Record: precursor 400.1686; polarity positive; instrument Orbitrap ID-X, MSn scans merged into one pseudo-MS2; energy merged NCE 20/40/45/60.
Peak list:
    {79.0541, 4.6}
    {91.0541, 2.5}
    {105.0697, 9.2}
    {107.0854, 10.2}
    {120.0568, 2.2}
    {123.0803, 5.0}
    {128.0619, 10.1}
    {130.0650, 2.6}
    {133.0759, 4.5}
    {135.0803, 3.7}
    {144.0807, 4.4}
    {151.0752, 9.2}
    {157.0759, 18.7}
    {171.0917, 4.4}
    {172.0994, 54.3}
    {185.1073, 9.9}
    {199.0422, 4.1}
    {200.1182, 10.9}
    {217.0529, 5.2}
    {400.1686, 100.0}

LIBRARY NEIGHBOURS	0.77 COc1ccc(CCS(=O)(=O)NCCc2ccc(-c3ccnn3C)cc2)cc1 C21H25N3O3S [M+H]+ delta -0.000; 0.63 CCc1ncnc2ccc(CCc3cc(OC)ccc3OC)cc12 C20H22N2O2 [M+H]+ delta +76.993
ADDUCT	[M+H]+
CANDIDATE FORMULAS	C18H29ClF3NOS (+0.7 ppm), C24H21F4N (+0.8 ppm), C21H25N3O3S (-0.8 ppm), C15H28Cl2FN5O2 (+2.3 ppm); 56 CHNOPSFCl formulas within 5 ppm
FORMULA	C21H25N3O3S
DIAGNOSTIC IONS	91.0541 = benzyl/tropylium
SMILES	Cc1cc(OC)c(S(=O)(=O)NCCc2ccc(-c3ccnn3C)cc2)cc1C
